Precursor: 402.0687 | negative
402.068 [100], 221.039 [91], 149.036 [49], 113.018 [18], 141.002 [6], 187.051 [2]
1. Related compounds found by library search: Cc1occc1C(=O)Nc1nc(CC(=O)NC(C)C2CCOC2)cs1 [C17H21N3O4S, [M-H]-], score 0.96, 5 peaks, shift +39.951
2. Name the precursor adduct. [M-H]-
3. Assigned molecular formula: C19H18ClN3O3S
4. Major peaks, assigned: 221.039 C10H9N2O2S-; 113.018 C4H5N2S-
5. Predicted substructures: amide; benzene ring; furan; thiazole; aryl chloride
6. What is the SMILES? Cc1occc1C(=O)Nc1nc(CC(=O)NC(C)c2cccc(Cl)c2)cs1
7. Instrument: Bruker timsTOF Pro 2
8. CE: 20/40/60 eV combined
9. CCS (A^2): 196.3
